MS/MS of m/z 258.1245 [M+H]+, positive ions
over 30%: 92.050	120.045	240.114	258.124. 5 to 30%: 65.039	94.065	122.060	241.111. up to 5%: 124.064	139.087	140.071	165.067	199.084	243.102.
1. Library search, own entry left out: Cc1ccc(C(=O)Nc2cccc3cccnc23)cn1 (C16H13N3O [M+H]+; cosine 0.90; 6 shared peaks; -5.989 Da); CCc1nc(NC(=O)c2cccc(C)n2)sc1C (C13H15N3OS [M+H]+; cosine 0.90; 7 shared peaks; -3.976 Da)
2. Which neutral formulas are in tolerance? C9H18F3N3S (-0.5 ppm), C14H15N3O2 (+3.1 ppm), C8H17F2N3O4 (-5.8 ppm), C6H20ClN7S (-6.7 ppm), C10H21ClFNO3 (-8.5 ppm); 16 CHNOPSFCl formulas within 10 ppm
3. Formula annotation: C14H15N3O2
4. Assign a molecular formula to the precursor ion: C14H16N3O2+
5. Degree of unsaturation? 9
6. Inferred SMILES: COc1ccc(C)nc1NC(=O)c1ccc(C)nc1
7. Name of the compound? N-(3-methoxy-6-methylpyridin-2-yl)-6-methylpyridine-3-carboxamide
8. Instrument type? Bruker timsTOF Pro 2
9. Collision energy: 20/40/60 eV combined
10. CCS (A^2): 157.8
